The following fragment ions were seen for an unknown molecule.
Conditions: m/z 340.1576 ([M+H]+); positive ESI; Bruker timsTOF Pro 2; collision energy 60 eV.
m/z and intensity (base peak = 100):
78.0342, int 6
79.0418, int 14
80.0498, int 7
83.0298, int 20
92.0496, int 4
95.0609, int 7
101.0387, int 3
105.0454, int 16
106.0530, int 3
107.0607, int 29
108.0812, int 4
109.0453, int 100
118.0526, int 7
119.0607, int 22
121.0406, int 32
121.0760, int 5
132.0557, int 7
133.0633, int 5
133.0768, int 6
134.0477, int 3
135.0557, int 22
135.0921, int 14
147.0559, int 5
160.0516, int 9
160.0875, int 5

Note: [M+H]+ assumed; M = 340.1576 - 1.0073 = 339.1503 Da.
Got 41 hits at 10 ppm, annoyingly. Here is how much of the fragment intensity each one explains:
C15H19F2N5O2 -1.1 ppm, 100%
C18H18FN5O +2.3 ppm, 100%
C16H23FN3O2P -2.6 ppm, 100%
C17H23ClFN3O -3.1 ppm, 100%
C13H21N7O2S +7.6 ppm, 100%
Fragment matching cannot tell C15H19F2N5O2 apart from C18H18FN5O; the correct formula is C18H18FN5O (+2.3 ppm, RDBE 12).
Diagnostic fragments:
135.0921 C8H11N2+, loss of C10H8FN3O
121.0406 C6H5N2O+, loss of C12H14FN3
119.0607 C7H7N2+, loss of C11H12FN3O
109.0453 C7H6F+, loss of C11H13N5O; fluorobenzyl
95.0609 C5H7N2+, loss of C13H12FN3O
80.0498 C5H6N+, loss of C13H13FN4O
78.0342 C5H4N+, loss of C13H15FN4O
Product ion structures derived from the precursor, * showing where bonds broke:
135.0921 *N(c1cccnc1)C(C)C
121.0406 *C(=O)N(*)c1cccnc1
109.0453 *Cc1cccc(F)c1
95.0609 *N(*)c1cccnc1
Hence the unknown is CC(C)N(C(=O)c1cn(Cc2cccc(F)c2)nn1)c1cccnc1, corresponding to C18H18FN5O.
